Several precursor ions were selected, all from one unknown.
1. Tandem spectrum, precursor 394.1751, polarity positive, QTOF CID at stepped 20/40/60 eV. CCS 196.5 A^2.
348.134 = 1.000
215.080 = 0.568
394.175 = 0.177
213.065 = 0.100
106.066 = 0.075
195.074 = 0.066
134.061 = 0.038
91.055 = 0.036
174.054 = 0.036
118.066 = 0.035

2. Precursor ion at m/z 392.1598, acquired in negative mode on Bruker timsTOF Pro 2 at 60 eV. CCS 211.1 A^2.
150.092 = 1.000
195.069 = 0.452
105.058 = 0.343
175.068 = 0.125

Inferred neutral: 393.1678 from 394.1751 as [M+H]+; 393.1671 from 392.1598 as [M-H]-
Formula	C20H22F3N3O2
Fragments	from the [M-H]- precursor, 175.068 C10H8FN2-; 150.092 C9H12NO-; 105.058 C7H7N-
Smiles	CCOCc1cccc(NC(=O)C2CCc3nc(C)nc(C(F)(F)F)c3C2)c1
Name	N-[3-(ethoxymethyl)phenyl]-2-methyl-4-(trifluoromethyl)-5,6,7,8-tetrahydroquinazoline-6-carboxamide
